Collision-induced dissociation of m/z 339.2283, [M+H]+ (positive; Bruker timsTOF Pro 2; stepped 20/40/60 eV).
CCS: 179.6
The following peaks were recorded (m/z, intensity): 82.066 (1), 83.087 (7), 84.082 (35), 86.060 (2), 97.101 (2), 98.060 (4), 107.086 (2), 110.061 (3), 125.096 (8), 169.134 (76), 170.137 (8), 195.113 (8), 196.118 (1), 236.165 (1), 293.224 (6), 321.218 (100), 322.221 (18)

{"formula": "C18H30N2O4", "groups": "carboxylic acid; amide; lactam; piperidine", "smiles": "C1CCC(=O)N1C1CCCN(C(=O)C(C)(CC(=O)O)CC(C)C)C1"}
